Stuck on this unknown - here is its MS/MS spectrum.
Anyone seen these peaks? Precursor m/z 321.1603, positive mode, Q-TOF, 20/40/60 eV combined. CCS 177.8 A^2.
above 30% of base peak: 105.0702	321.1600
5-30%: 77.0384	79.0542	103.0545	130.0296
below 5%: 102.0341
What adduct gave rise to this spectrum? [M+H]+
Which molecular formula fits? C20H20N2O2
Substructures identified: amide; nitrile; benzene ring
Inferred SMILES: N#Cc1ccc(C(=O)N(CCc2ccccc2)C2CCOC2)cc1
